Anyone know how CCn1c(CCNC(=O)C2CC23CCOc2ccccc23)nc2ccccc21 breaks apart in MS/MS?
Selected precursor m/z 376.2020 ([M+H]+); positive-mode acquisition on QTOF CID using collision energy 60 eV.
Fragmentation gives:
mass/charge | height [%]
145.076 | 100
173.108 | 96
141.070 | 28
161.108 | 27
144.057 | 25
115.054 | 22
158.084 | 19
133.076 | 15
92.050 | 13
91.054 | 13
131.052 | 12
169.065 | 11
131.086 | 10
159.082 | 9
132.068 | 7
157.074 | 6
187.076 | 6
129.070 | 5
119.061 | 4
